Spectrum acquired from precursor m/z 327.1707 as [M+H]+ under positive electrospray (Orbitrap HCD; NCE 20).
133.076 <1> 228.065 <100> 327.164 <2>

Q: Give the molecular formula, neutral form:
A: C19H22N2O3
Q: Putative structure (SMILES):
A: CN(C(=O)c1ccco1)c1ccccc1C(=O)NC1CCCCC1
